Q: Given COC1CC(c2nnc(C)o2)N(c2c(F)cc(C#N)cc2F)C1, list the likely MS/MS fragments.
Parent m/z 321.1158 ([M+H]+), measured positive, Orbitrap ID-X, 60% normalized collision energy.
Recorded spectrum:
205.0574:100 204.0497:2 185.0512:11 178.0466:7 165.0261:11 158.0402:12 152.0308:3
